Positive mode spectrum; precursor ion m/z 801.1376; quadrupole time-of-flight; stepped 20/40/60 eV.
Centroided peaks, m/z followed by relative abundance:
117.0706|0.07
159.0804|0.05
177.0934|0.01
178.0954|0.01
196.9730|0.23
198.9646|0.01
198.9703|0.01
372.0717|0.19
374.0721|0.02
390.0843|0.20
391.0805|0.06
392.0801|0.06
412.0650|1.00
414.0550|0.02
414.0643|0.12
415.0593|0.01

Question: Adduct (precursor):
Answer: [2M+Na]+
Question: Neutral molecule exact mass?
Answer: 389.0756
Question: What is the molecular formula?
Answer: C19H19NO4S2
Question: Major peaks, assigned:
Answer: 412.0650 C19H19NNaO4S2+, 159.0804 C11H11O+, 117.0706 C9H9+
Question: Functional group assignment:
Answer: carboxylic acid; sulfonamide; benzene ring; thiophene
Question: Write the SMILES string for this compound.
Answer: O=C(O)CCC(Cc1ccccc1)NS(=O)(=O)c1csc2ccccc12
Question: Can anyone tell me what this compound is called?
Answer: 4-(1-benzothiophene-3-sulfonamido)-5-phenylpentanoic acid
